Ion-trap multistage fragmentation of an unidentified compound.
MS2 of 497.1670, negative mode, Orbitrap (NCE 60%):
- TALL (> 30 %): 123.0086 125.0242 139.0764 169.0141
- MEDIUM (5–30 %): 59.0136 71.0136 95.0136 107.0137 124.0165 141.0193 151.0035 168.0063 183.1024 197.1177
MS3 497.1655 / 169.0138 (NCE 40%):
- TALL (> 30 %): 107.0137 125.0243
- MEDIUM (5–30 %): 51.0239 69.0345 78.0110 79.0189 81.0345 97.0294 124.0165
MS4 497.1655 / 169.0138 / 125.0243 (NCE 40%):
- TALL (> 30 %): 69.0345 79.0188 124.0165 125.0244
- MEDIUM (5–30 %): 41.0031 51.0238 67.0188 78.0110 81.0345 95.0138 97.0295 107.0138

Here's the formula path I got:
C23H29O12-, minus C16H24O7 gives C7H5O5-, minus CO2 gives C6H5O3-
Which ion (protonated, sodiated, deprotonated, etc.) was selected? [M-H]-. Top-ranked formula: C23H30O12. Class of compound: Saccharolipids. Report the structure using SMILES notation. CC(C)(O)C1CC=C(C(=O)OCC2OC(Oc3c(O)cc(C(=O)O)cc3O)C(O)C(O)C2O)CC1. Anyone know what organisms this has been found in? Eucalyptus globulus.
